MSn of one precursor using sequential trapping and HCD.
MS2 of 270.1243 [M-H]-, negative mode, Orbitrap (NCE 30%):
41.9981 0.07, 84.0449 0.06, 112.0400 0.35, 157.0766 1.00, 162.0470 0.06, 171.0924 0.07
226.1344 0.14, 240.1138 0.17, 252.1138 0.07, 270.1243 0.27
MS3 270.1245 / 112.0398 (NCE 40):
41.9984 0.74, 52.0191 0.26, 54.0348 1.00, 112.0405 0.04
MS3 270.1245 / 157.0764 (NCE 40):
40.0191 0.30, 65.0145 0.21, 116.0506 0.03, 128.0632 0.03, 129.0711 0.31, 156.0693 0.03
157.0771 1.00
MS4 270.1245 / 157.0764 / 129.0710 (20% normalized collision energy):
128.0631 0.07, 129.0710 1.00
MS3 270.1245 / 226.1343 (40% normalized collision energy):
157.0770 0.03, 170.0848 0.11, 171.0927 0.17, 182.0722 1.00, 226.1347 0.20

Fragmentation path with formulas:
C15H16N3O2-, minus C10H10N2 gives C5H6NO2-
C15H16N3O2-, minus C5H7NO2 gives C10H9N2-, minus N2 gives C10H9-
C15H16N3O2-, minus CO2 gives C14H16N3-
formula: C15H17N3O2
smiles: Cc1ccc(-c2cc(C(=O)NC3(CO)CC3)[nH]n2)cc1
